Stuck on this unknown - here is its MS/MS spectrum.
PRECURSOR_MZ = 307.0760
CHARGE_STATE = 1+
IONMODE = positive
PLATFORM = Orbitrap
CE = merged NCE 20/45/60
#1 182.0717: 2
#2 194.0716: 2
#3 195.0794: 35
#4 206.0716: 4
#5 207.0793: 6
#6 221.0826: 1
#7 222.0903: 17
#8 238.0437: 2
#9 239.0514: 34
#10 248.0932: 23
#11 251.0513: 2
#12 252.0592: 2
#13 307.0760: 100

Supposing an [M+H]+ ion, M works out to 307.0760 - 1.0073 = 306.0687 Da.
Candidate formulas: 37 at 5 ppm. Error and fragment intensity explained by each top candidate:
C15H10N6S -0.1 ppm, 100%
C14H12ClFN4O +1.2 ppm, 79%
C13H12FN4O2P +1.7 ppm, 81%
Assigned: C15H10N6S; ppm error -0.1; rings + double bonds 14.
Breaking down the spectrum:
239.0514 C13H9N3S+, loss of C2H2N3
207.0793 C13H9N3+, loss of C2H2N3S
206.0716 C13H8N3+, loss of C2H3N3S
The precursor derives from 3-methyl-1-(1H-1,2,4-triazol-5-ylsulfanyl)pyrido[1,2-a]benzimidazole-4-carbonitrile (C15H10N6S), SMILES Cc1cc(Sc2ncn[nH]2)n2c(nc3ccccc32)c1C#N.
